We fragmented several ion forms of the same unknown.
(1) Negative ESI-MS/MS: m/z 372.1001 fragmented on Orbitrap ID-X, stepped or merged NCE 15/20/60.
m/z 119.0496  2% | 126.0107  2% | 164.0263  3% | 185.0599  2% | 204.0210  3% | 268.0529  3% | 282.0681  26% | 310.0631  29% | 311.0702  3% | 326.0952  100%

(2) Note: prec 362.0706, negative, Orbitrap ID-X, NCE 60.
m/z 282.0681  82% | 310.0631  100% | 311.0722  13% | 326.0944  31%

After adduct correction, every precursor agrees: 327.1019 from 372.1001 as [M+HCOO]-; 327.1012 from 362.0706 as [M+Cl]-.
Formula	C19H18ClNO2
Fragments	from the [M+Cl]- precursor, 326.0944 C19H17ClNO2-, 311.0722 C18H14ClNO2-, 310.0631 C18H13ClNO2-, 282.0681 C17H13ClNO-
Name	3-(4-chloroanilino)-5-(4-methoxyphenyl)-2-cyclohexen-1-one
Smiles	COc1ccc(C2CC(=O)C=C(Nc3ccc(Cl)cc3)C2)cc1
